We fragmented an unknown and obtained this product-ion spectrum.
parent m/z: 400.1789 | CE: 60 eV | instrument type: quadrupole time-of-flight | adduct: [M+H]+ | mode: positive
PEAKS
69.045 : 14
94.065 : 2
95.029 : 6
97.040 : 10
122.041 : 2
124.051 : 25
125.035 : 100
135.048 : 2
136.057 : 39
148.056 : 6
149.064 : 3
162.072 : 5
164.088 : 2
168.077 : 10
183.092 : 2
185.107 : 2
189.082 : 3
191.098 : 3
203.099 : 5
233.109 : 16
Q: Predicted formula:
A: C20H22FN5O3
Q: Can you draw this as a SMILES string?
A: N1(C(=O)c2cn(C)c(=O)[nH]2)CCOCC1c1c(C)nn(-c2ccccc2F)c1C
